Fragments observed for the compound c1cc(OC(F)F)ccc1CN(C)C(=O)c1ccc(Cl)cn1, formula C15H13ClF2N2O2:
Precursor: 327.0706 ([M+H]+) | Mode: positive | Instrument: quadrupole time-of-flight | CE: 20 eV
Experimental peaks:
m/z=158.0478; I=65 / m/z=157.0503; I=56 / m/z=157.0463; I=100
